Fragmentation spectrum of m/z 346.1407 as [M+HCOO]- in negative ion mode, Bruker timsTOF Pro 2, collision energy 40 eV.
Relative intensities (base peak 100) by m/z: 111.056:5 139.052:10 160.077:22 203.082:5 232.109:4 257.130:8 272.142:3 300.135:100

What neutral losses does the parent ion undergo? CH2O2 (formic acid from the adduct) to 300.135. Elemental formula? C16H19N3O3. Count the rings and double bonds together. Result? 9. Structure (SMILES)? O=C(NC1CCCNC1=O)c1cccc(NC(=O)C2CC2)c1. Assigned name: 3-cyclopropaneamido-N-(2-oxopiperidin-3-yl)benzamide.
